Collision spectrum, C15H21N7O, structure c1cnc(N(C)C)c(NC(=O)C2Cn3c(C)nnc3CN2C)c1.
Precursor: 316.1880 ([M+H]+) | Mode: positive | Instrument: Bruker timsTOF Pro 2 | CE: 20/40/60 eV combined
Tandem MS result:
- s > 30 %: 316.189 [C15H22N7O+], 162.103 [C9H12N3+]
- m 5–30 %: 151.098 [C7H11N4+], 134.072 [C7H8N3+], 136.087 [C7H10N3+], 288.194 [C14H22N7+], 120.056 [C6H6N3+], 138.103 [C7H12N3+], 153.114 [C7H13N4+], 164.082 [C8H10N3O+], 147.079, 123.082, 192.114 [C10H14N3O+], 110.072 [C5H8N3+], 96.056 [C4H6N3+], 149.059, 233.140 [C12H17N4O+]
- w ≤ 5 %: 93.045 [C5H5N2+], 148.087 [C8H10N3+], 121.040 [C6H5N2O+]
